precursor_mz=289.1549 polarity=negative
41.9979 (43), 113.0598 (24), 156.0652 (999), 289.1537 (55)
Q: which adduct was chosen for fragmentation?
[M-H]-
Molecular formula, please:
C16H22N2O3
Characteristic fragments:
41.9979 = cyanate
Annotation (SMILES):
CCC(C)C(NC(=O)N1CCCc2ccccc21)C(=O)O
Which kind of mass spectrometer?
Orbitrap ID-X
CE:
NCE 15
